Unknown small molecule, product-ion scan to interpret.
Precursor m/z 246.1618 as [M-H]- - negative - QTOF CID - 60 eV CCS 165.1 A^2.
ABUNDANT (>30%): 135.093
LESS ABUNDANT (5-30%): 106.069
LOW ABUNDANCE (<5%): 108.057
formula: C14H21N3O
name: 3-cyclopentyl-1-(2,4,6-trimethylpyridin-3-yl)urea
smiles: Cc1cc(C)c(NC(=O)NC2CCCC2)c(C)n1
